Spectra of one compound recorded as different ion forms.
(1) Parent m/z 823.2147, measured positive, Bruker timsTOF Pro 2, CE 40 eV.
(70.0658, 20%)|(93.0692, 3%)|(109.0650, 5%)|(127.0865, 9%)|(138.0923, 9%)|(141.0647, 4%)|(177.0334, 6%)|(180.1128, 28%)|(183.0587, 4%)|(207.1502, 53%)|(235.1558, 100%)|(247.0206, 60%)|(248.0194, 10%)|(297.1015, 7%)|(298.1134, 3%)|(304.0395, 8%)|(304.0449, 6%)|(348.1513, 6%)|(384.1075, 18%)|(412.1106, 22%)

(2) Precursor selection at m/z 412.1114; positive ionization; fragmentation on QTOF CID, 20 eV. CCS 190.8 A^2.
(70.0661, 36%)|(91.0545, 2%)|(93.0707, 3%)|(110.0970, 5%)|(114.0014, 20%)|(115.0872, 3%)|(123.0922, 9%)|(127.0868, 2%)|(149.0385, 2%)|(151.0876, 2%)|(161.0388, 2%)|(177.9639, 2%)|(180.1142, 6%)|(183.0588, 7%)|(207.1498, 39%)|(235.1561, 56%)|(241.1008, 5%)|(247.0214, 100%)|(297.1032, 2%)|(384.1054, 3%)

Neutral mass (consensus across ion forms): 411.1037 from 823.2147 as [2M+H]+; 411.1041 from 412.1114 as [M+H]+
{"formula": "C16H21N5O4S2", "fragments": "from the [M+H]+ precursor, 235.1561 C12H19N4O+; 207.1498 C12H19N2O+; 123.0922 C7H11N2+; 114.0014 C4H4NOS+; 70.0661 C4H8N+", "smiles": "C#CCCC1(CCNC(=O)C2CCCN2S(=O)(=O)c2sc(=O)[nH]c2C)N=N1"}
